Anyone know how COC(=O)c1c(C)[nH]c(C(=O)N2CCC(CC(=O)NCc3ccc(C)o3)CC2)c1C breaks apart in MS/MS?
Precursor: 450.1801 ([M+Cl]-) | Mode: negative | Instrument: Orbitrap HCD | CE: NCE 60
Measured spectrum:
Mass,Int.
110.061,48
141.102,48
152.071,44
195.076,100
235.144,85
